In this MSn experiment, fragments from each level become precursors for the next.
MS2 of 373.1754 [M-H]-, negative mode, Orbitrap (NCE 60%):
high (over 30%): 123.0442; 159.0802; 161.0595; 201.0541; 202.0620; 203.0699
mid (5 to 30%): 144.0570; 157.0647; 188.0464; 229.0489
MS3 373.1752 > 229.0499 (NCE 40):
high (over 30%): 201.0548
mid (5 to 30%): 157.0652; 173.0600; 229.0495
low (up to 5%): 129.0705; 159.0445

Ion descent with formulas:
C20H25N2O5- -(C7H16N2O)-> C13H9O4-
formula	C20H26N2O5
smiles	Cc1c(CC(=O)NCCCN2CCOCC2)c(=O)oc2c(C)c(O)ccc12
